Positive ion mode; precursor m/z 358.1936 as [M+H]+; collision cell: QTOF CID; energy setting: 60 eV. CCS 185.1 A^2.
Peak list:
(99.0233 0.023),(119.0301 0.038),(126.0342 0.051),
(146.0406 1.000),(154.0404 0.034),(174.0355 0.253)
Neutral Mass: 357.1853
Precursor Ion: C20H25FN3O2+
Fragments: 174.0355 C10H5FNO+, 146.0406 C9H5FN+, 126.0342 C9H4N+
Formula: C20H24FN3O2
Groups: amide, tertiary amine, benzene ring, pyridine, piperidine, morpholine, aryl fluoride
Smiles: c1c(F)ccc2ncc(C(=O)N3CCC(N4CCOC(C)C4)CC3)cc12
